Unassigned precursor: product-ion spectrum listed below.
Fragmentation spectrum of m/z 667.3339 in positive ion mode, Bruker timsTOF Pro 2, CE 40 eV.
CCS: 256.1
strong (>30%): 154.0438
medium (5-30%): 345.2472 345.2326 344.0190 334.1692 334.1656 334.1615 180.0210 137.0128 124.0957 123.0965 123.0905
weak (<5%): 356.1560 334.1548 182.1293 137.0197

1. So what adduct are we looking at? [2M+H]+
2. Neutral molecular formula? C16H23N5OS
3. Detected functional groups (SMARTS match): tertiary amine; urea; piperidine; imidazole; thiazole
4. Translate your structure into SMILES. c12nc(CNC(=O)NC3CC4CCCC(C3)N4C)cn1ccs2
